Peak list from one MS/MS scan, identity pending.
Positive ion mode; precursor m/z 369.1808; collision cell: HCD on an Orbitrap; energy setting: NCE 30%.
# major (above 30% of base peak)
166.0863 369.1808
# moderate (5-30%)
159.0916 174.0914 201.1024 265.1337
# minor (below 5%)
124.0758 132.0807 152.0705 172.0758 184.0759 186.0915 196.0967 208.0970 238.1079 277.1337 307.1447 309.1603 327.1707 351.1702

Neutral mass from [M+H]+: 369.1808 - 1.0073 = 368.1735 Da.
33 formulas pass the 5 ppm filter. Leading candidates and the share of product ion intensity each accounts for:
C21H24N2O4 -0.2 ppm, 100%
C15H25N6O3P +2.6 ppm, 98%
C14H21FN8O3 +4.0 ppm, 96%
Fragments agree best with C21H24N2O4, which has 11 rings plus double bonds and a -0.2 ppm error.
With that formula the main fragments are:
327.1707 C19H23N2O3+, loss of C2H2O
265.1337 C17H17N2O+, loss of C4H8O3
201.1024 C12H13N2O+, loss of C9H12O3
184.0759 C12H10NO+, loss of C9H15NO3
174.0914 C11H12NO+, loss of C10H13NO3
166.0863 C9H12NO2+, loss of C12H13NO2
159.0916 C10H11N2+, loss of C11H14O4
Annotated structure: 19Z-16-epi-Voacarpine (C21H24N2O4), CC=C1CN2C3Cc4c([nH]c5ccccc45)C2(O)CC1C3(CO)C(=O)OC
Stereo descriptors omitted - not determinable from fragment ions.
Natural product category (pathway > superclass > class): Alkaloids / Tryptophan alkaloids
